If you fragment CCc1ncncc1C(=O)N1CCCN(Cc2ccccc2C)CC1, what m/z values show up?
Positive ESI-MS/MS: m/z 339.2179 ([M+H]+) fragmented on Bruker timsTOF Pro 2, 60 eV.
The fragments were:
above 30% of base peak: 105.0703 [C8H9+]
5-30%: 77.0392 [C6H5+] / 79.0550 [C6H7+] / 103.0549 [C8H7+]
